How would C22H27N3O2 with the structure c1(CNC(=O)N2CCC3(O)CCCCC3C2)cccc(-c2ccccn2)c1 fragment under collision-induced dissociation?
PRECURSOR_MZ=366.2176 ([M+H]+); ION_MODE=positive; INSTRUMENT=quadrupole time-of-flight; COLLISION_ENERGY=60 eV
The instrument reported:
| m/z | rel. int. | ion |
|---|---|---|
| 168.081 | 100 | C12H10N+ |
| 167.073 | 56 | C12H9N+ |
| 211.087 | 49 | C13H11N2O+ |
| 109.102 | 23 | C8H13+ |
| 138.128 | 19 | C9H16N+ |
| 67.055 | 9 | C5H7+ |
| 79.055 | 7 | C6H7+ |
| 93.070 | 6 | C7H9+ |
| 81.071 | 4 | C6H9+ |
| 141.070 | 4 |  |
| 156.081 | 4 | C11H10N+ |
| 91.055 | 3 | C7H7+ |
| 95.086 | 3 | C7H11+ |
| 77.039 | 3 | C6H5+ |
| 110.097 | 3 | C7H12N+ |
| 107.086 | 2 | C8H11+ |
CCS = 183.8
